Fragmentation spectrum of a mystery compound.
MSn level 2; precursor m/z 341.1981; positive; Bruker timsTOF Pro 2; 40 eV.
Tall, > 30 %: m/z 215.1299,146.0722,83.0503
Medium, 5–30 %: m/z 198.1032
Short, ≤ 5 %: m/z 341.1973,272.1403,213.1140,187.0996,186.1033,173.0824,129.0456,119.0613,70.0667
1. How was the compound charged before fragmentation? [M+H]+
2. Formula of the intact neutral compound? C19H24N4O2
3. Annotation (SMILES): O=C(CC1CCOCC1)Nc1nc2ccccc2nc1N1CCCC1
